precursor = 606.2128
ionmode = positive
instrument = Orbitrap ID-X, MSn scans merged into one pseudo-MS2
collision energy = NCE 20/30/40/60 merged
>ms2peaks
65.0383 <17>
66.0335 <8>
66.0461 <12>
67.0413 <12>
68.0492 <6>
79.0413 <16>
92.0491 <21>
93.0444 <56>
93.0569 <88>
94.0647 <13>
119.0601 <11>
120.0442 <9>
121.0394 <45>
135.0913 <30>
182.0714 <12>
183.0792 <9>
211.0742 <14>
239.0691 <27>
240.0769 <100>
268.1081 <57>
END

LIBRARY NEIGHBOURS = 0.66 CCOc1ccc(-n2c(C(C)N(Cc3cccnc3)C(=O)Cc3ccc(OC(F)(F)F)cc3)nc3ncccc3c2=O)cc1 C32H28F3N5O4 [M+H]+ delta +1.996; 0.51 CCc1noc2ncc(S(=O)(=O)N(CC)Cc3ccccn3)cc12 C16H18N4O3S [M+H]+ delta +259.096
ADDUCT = [M+H]+
CANDIDATE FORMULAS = C32H27F4N5O3 (+0.9 ppm), C22H33F5N5O7P (+2.9 ppm), C32H39Cl2FNO3P (+4.4 ppm); 340 CHNOPSFCl formulas within 5 ppm
FORMULA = C32H27F4N5O3
FRAGMENTS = 268.1081 C15H14N3O2+; 240.0769 C13H10N3O2+; 135.0913 C8H11N2+; 92.0491 C6H6N+; 65.0383 C5H5+
GROUPS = amide, benzene ring, pyridine, pyrimidine, trifluoromethyl, aryl fluoride
SMILES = CCOc1ccc(-n2c(C(C)N(Cc3cccnc3)C(=O)Cc3ccc(F)c(C(F)(F)F)c3)nc3ncccc3c2=O)cc1
